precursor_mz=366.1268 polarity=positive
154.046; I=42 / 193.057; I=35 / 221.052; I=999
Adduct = [M+H]+
Formula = C17H17F2N3O4
Precursor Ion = C17H18F2N3O4+
Groups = ester, amide, alcohol, methoxy, benzene ring, pyrrolidine, pyrazole
Smiles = COC(=O)C1CC(O)CN1C(=O)c1cnn(-c2ccc(F)cc2F)c1C
Name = methyl (4R)-1-[1-(2,4-difluorophenyl)-5-methyl-1H-pyrazole-4-carbonyl]-4-hydroxypyrrolidine-2-carboxylate
Instrument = Bruker timsTOF Pro 2
Collision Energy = 40 eV
Ccs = 183.2
